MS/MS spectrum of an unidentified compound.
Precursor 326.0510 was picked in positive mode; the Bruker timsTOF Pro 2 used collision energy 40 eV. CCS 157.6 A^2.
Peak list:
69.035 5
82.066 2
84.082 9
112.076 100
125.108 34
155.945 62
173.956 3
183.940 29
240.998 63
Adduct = [M+H]+
Precursor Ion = C13H17BrN3O2+
Formula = C13H16BrN3O2
Rdbe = 7
Groups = amide, lactam, pyridine, aryl bromide
Smiles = Brc1cccnc1C(=O)N(C)CCN1CCCC1=O
Name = 3-bromo-N-methyl-N-[2-(2-oxopyrrolidin-1-yl)ethyl]pyridine-2-carboxamide
